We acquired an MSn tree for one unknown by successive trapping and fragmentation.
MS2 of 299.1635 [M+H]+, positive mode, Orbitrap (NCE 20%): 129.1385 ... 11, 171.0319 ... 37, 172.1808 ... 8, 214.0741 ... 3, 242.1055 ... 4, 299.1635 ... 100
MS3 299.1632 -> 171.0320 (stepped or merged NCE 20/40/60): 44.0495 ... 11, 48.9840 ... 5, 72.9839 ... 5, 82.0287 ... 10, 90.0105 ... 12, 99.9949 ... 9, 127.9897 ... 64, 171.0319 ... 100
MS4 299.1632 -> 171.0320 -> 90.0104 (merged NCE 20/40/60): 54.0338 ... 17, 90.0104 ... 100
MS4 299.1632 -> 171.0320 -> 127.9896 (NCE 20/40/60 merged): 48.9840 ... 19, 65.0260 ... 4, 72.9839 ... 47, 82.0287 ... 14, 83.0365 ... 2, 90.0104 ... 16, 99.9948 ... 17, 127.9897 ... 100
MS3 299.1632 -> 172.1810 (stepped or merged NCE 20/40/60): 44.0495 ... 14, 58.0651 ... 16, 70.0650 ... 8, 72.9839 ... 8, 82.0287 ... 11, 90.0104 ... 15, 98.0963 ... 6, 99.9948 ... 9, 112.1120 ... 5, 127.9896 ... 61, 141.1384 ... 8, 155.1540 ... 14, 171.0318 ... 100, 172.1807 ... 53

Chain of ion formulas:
C14H24ClN4O+ -(C7H16N2)-> C7H8ClN2O+ -(C2H5N)-> C5H3ClNO+
C14H24ClN4O+ -(C5H2ClNO)-> C9H22N3+
Q: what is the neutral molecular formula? C14H23ClN4O. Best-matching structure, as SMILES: C(CNC(=O)c1cc(Cl)c[nH]1)N1CCN(C)C(C)(C)C1. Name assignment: 4-chloro-N-[2-(3,3,4-trimethylpiperazin-1-yl)ethyl]-1H-pyrrole-2-carboxamide.
